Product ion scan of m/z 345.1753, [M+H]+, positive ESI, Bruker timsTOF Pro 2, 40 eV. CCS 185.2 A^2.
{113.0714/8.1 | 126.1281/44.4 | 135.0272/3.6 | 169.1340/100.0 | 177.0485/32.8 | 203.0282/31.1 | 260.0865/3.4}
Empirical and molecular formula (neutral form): C18H24N4OS
Fragmentation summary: 177.0485 C9H9N2S+, 169.1340 C9H17N2O+, 126.1281 C8H16N+
Enter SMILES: C(C)(CN1CCCCC1)NC(=O)Nc1nc(-c2ccccc2)cs1
What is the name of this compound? 3-(4-phenyl-1,3-thiazol-2-yl)-1-[1-(piperidin-1-yl)propan-2-yl]urea
